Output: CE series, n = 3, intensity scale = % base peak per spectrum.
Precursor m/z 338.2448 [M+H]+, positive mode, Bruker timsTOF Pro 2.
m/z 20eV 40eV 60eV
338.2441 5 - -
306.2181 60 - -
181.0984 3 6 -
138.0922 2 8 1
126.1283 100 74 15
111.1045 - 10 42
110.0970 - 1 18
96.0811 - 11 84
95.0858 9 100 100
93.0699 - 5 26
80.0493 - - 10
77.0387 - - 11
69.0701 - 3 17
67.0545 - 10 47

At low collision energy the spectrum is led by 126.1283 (C8H16N+); at high energy, 95.0858 (C7H11+) takes over.
Fragment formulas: 306.2181 C17H28N3O2+; 126.1283 C8H16N+; 111.1045 C7H13N+; 110.0970 C7H12N+; 96.0811 C6H10N+; 95.0858 C7H11+; 93.0699 C7H9+; 69.0701 C5H9+. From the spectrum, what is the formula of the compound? C18H31N3O3. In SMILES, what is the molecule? COC1(C)CC(N(C)C(=O)NC(C)Cc2c(C)noc2C)C1(C)C.
